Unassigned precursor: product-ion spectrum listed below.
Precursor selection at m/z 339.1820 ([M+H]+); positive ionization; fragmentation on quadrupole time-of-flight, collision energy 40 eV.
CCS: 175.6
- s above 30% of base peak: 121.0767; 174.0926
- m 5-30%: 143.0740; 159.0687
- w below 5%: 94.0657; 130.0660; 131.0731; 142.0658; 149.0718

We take [M+H]+, so the intact neutral weighs 339.1820 - 1.0073 = 338.1747 Da.
The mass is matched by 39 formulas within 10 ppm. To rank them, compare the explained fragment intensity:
C12H22N10S -0.7 ppm, 100%
C19H22N4O2 +1.3 ppm, 100%
C14H23ClN8 +3.9 ppm, 100%
C15H18N10 +9.3 ppm, 100%
Fragment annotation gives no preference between C19H22N4O2 and C15H18N10; C19H22N4O2 is the formula (+1.3 ppm, RDBE 11).
Fragments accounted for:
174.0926 C11H12NO+, loss of C8H11N3O
143.0740 C10H9N+, loss of C9H14N3O2
131.0731 C9H9N+, loss of C10H14N3O2
121.0767 C7H9N2+, loss of C12H14N2O2
Pieces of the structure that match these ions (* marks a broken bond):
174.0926 *CCc1c[nH]c2ccc(OC)cc12
143.0740 *CCc1c[nH]c2ccc(*)cc12
131.0731 *Cc1c[nH]c2ccc(*)cc12
121.0767 *C1CCc2cn[nH]c2C1
Note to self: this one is COc1ccc2[nH]cc(CCNC(=O)C3CCc4cn[nH]c4C3)c2c1, C19H22N4O2.
